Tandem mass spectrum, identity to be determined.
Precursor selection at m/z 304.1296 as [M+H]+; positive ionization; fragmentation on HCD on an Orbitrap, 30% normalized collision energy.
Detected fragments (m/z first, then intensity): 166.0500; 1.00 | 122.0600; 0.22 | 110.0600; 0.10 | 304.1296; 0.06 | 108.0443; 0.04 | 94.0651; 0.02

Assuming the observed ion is [M+H]+, M is 304.1296 - 1.0073 = 303.1223 Da.
Considering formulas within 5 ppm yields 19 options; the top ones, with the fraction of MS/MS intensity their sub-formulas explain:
C15H17N3O4 +1.4 ppm, 100%
C12H18FN3O5 -2.4 ppm, 100%
C13H22NO5P -4.1 ppm, 100%
Equal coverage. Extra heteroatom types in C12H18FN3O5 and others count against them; C15H17N3O4 stands (+1.4 ppm, RDBE 9).
Fragment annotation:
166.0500 C8H8NO3+, loss of C7H10N2O
122.0600 C7H8NO+, loss of C8H10N2O3
110.0600 C6H8NO+, loss of C9H10N2O3
108.0443 C6H6NO+, loss of C9H12N2O3
Each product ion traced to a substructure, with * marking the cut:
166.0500 *C(=O)c1ccc(OC)nc1OC
122.0600 *Cc1cccnc1OC
110.0600 *c1cccnc1OC
108.0443 *c1cccnc1OC
Spectrum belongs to 2,6-DIMETHOXY-N-[(2-METHOXYPYRIDIN-3-YL)METHYL]PYRIDINE-3-CARBOXAMIDE (C15H17N3O4); structure given as COc1ccc(C(=O)NCc2cccnc2OC)c(OC)n1.
